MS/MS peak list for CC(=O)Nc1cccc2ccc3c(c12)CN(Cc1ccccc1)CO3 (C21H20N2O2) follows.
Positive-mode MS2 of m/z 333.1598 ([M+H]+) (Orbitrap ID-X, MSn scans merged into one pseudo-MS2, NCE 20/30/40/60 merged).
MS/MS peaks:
51.023:3
55.018:17 <C3H3O+>
63.023:4
65.039:33
91.054:100 <C7H7+>
115.054:4 <C9H7+>
117.070:4 <C9H9+>
120.081:56 <C8H10N+>
126.046:3 <C10H6+>
127.054:5 <C10H7+>
143.073:6 <C10H9N+>
144.057:4 <C10H8O+>
144.081:16 <C10H10N+>
145.065:8
154.065:14 <C11H8N+>
155.060:8
172.076:99 <C11H10NO+>
184.076:14 <C12H10NO+>
214.087:37 <C13H12NO2+>
333.160:20 <C21H21N2O2+>
